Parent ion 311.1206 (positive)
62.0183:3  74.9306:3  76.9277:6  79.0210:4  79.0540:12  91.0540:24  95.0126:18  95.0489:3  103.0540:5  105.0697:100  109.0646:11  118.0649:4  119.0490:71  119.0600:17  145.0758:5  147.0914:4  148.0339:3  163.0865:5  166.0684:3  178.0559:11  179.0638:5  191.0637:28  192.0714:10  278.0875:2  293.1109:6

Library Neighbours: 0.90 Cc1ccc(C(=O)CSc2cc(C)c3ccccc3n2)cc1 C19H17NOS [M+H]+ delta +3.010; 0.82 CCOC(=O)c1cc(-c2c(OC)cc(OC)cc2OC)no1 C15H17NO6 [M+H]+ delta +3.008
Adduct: [M+H]+
Candidate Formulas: C8H16F2N8OS (-0.8 ppm), C18H18N2OS (-2.1 ppm), C12H17F3N2O4 (-2.3 ppm); 24 CHNOPSFCl formulas within 5 ppm
Formula: C18H18N2OS
Smiles: Cc1ccc(C(=O)CSc2nc(C)c(C)c(C)c2C#N)cc1
Instrument: Orbitrap ID-X
Collision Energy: NCE 60
